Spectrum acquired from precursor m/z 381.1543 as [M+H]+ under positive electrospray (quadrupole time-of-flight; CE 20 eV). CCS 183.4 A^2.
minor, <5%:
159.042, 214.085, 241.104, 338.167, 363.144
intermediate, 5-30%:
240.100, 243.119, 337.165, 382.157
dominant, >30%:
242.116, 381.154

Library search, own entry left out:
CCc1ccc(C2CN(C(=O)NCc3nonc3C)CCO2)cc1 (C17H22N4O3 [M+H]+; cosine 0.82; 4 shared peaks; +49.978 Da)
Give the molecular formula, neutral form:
C18H19F3N4O2
Output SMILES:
O=C(O)c1ccc(NC2CCN(Cc3cccc(C(F)(F)F)c3)CC2)nn1
